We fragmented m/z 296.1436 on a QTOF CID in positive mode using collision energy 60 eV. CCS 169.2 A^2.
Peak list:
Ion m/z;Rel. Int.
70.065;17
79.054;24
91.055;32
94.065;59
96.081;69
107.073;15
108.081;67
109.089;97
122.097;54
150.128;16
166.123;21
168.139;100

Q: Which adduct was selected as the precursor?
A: [M+H]+
Q: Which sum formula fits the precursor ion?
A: C14H22N3O2S+
Q: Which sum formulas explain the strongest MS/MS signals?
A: 168.139 C10H18NO+, 109.089 C7H11N+, 96.081 C6H10N+
Q: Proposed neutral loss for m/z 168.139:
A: C4H4N2OS
Q: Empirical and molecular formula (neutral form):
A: C14H21N3O2S
Q: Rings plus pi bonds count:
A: 6
Q: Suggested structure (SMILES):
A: O=C(CN1CCC(C2CCCO2)CC1)Nc1nccs1
